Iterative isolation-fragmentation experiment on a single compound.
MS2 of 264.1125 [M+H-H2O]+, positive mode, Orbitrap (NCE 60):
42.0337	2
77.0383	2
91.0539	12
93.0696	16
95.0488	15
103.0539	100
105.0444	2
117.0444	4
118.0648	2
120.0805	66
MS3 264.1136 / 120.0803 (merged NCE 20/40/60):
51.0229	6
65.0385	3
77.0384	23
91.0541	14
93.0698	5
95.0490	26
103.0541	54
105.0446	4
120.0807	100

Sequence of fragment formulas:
C16H14N3O+, minus C8H4N2O gives C8H10N+
Question: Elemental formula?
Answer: C16H15N3O2
Question: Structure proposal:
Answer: N#Cc1ccc(NC(=O)NCC(O)c2ccccc2)cc1
